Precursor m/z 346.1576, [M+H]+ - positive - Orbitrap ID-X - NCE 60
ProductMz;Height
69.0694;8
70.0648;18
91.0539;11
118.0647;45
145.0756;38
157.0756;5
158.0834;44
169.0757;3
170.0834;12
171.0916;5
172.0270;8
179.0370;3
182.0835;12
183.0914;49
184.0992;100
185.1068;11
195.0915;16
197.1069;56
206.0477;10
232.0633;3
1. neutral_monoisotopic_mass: 345.1511
2. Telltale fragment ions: 70.0648 = pyrrolinium (proline/pyrrolidine immonium)
3. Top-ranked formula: C18H23N3O2S
4. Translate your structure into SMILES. O=S(=O)(CCC1CC1)N1CCCC1c1ncc(-c2ccccc2)[nH]1
